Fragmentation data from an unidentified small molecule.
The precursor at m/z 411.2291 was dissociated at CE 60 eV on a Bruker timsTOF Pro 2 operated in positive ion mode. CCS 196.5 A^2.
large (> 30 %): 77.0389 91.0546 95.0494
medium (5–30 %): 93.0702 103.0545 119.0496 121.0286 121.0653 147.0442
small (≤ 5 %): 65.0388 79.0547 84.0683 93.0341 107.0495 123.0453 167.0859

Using [M+H]+, the arithmetic 411.2291 - 1.0073 gives 410.2218 Da for M.
79 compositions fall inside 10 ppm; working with C24H30N2O4 (+3.1 ppm; RDBE 11).
Product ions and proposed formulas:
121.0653 C8H9O+, loss of C16H22N2O3
121.0286 C7H5O2+, loss of C17H26N2O2
119.0496 C8H7O+, loss of C16H24N2O3
95.0494 C6H7O+, loss of C18H24N2O3
93.0702 C7H9+, loss of C17H22N2O4
91.0546 C7H7+, loss of C17H24N2O4
77.0389 C6H5+, loss of C18H26N2O4; phenyl
Portions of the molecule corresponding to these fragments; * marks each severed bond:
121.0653 *CCOc1ccccc1
121.0286 *Oc1ccccc1C(*)=O
119.0496 *CCOc1ccccc1
95.0494 *Oc1ccccc1
Everything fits O=C(c1ccccc1OCCOc1ccccc1)N1CCN(CC2CCCO2)CC1, a C24H30N2O4 molecule.
